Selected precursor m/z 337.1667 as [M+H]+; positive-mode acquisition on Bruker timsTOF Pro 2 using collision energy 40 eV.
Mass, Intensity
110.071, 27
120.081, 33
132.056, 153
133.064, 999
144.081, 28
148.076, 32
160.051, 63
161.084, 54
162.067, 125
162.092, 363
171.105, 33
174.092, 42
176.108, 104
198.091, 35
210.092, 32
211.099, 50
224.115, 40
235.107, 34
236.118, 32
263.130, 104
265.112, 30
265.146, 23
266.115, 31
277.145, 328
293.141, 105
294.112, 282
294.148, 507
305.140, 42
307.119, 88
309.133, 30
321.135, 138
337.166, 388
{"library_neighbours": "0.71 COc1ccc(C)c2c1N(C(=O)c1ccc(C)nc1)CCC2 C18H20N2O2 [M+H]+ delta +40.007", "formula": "C19H20N4O2", "fragments": "294.112 C16H14N4O2+; 277.145 C17H17N4+; 162.092 C10H12NO+; 133.064 C9H9O+; 132.056 C7H6N3+", "groups": "amide; methoxy; benzene ring; pyridine", "smiles": "COc1ccc(C)c2c1N(C(=O)c1ccc3nnc(C)n3c1)CCC2"}
